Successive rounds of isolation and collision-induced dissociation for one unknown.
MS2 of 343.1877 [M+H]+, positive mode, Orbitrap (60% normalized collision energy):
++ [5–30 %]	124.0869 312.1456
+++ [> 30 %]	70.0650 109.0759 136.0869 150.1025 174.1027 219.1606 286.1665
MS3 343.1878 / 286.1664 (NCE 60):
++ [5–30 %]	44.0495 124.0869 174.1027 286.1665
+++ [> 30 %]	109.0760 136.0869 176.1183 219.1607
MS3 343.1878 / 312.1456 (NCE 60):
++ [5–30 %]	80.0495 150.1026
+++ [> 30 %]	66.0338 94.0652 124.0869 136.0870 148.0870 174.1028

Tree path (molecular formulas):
C17H23N6O2+, minus CH5N gives C16H18N5O2+
Provide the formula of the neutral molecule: C17H22N6O2. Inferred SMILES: Cc1ncnc(N2CC3CN(c4cc(=O)n(C)c(=O)[nH]4)CC3C2)c1C.
